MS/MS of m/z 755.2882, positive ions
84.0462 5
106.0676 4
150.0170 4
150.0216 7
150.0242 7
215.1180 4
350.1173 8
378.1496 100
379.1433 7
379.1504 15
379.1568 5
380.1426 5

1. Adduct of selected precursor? [2M+H]+
2. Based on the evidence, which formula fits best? C18H23N3O4S
3. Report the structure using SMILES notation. C1(c2nnc(C3(Cc4ccccc4)CCC3)o2)CN(S(C)(=O)=O)CCO1
4. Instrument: Bruker timsTOF Pro 2
5. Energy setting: 60 eV
6. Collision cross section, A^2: 254.3
